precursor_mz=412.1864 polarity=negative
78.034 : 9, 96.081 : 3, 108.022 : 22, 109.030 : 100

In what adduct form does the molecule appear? [M+HCOO]-
What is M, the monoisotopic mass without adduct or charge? 367.1896
Which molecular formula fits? C21H25N3O3
Hydrogen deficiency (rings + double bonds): 11
Putative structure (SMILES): O=C(NCC1COc2ccccc2O1)N1CCCCCC1c1ccncc1
MS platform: Bruker timsTOF Pro 2
Energy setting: 60 eV
CCS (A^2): 202.2
